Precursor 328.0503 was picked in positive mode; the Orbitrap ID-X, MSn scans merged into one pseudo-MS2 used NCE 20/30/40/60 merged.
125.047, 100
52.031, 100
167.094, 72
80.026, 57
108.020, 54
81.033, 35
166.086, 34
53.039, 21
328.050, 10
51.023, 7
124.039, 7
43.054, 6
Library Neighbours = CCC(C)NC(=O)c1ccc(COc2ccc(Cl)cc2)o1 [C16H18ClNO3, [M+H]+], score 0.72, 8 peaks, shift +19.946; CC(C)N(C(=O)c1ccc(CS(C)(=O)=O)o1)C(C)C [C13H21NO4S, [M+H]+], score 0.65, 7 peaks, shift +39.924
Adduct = [M+H]+
Candidate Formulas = C15H15Cl2NO3 (+0.4 ppm), C9H12F3N5OS2 (-1.6 ppm), C8H16F3NO5S2 (+2.5 ppm); 43 CHNOPSFCl formulas within 5 ppm
Formula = C15H15Cl2NO3
Smiles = CC(C)NC(=O)c1ccc(COc2cc(Cl)ccc2Cl)o1
